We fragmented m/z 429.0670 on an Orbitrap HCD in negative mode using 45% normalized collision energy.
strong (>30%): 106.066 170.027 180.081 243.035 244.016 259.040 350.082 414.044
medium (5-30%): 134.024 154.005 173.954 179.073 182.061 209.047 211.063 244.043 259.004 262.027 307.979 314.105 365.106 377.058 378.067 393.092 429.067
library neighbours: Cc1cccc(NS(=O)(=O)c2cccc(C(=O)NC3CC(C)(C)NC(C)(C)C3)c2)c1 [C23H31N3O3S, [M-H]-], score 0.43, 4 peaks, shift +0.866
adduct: [M-H]-
candidate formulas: C24H15ClF4O (-1.1 ppm), C21H19ClN2O4S (-2.6 ppm), C19H13ClF2N6O2 (-3.2 ppm); 163 CHNOPSFCl formulas within 5 ppm
formula: C21H19ClN2O4S
fragments: 244.016 C13H7ClNO2-, 180.081 C13H10N-, 106.066 C7H8N-
groups: amide, methoxy, aniline nitrogen, sulfonamide, benzene ring, aryl chloride
name: 4-chloro-N-(4-methoxyphenyl)-3-(3-toluidinosulfonyl)benzamide
smiles: O=S(=O)(Nc1cccc(C)c1)c1cc(C(=O)Nc2ccc(OC)cc2)ccc1Cl
